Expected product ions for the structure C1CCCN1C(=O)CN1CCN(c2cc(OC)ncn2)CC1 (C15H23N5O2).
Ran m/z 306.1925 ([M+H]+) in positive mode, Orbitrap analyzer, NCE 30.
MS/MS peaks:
207.1242 100 C10H15N4O+
152.0817 80 C7H10N3O+
306.1923 26 C15H24N5O2+
178.0976 19 C9H12N3O+
82.0650 3 C5H8N+
111.0552 2 C5H7N2O+
126.0662 2 C5H8N3O+
